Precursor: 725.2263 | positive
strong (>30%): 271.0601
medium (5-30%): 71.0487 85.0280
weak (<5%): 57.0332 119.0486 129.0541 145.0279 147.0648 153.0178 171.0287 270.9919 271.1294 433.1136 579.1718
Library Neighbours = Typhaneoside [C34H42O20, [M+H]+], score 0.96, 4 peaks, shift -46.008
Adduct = [M+H]+
Formula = C33H40O18
Precursor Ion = C33H41O18+
Np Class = Shikimates and Phenylpropanoids; Flavonoids; Flavones
Smiles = CC1OC(OCC2OC(Oc3cc(O)c4c(=O)cc(-c5ccc(O)cc5)oc4c3)C(OC3OC(C)C(O)C(O)C3O)C(O)C2O)C(O)C(O)C1O
Name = Ligustroflavone
Main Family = Oleaceae
Instrument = Orbitrap ID-X
Collision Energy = NCE 15/20/30/60 merged
